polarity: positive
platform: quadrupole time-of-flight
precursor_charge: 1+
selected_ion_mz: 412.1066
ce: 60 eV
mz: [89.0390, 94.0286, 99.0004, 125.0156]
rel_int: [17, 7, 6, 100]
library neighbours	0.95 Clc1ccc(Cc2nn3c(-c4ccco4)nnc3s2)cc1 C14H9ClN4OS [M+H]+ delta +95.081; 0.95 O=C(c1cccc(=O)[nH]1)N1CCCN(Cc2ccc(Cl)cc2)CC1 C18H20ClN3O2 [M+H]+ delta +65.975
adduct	[M+H]+
neutral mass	411.0986
candidate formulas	C12H20F3NO11 (+1.2 ppm), C21H18ClN3O4 (+1.8 ppm), C10H19ClF4N7O2P (+7.5 ppm), C14H23ClN3O7P (+7.6 ppm); 204 CHNOPSFCl formulas within 10 ppm
formula	C21H18ClN3O4
fragments	125.0156 C7H6Cl+; 94.0286 C5H4NO+; 89.0390 C7H5+
diagnostic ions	125.0156 = chlorobenzyl
groups	amide, benzene ring, pyridine, aryl chloride
smiles	c1c(C(=O)Nc2cccc(OCC(N)=O)c2)ccc(=O)n1Cc1ccccc1Cl
